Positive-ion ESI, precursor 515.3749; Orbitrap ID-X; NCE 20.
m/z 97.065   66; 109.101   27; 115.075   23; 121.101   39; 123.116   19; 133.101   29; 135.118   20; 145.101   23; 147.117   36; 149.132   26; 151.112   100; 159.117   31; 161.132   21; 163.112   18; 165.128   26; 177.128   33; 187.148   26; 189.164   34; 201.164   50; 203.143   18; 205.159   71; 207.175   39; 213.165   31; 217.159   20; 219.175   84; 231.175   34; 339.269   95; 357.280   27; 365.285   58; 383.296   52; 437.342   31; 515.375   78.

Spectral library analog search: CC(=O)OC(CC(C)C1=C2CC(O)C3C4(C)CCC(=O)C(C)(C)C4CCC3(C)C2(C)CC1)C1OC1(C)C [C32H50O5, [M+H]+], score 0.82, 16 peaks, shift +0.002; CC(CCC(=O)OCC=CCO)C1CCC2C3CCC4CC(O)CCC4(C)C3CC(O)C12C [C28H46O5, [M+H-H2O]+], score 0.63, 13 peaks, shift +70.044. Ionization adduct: [M+H-H2O]+. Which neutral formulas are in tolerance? C31H53N2O3P (-2.2 ppm), C32H53ClN2O2 (-2.6 ppm), C32H52O6 (+3.4 ppm); 37 CHNOPSFCl formulas within 5 ppm. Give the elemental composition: C32H52O6. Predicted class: Triterpenoids. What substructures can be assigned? ester, ketone, alcohol, steroid-type tetracycle. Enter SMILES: CC(=O)OC(C(O)CC(C)C1=C2CC(O)C3C4(C)CCC(=O)C(C)(C)C4CCC3(C)C2(C)CC1)C(C)(C)O. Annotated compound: alisol A 24-acetate. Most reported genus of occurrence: Alisma.
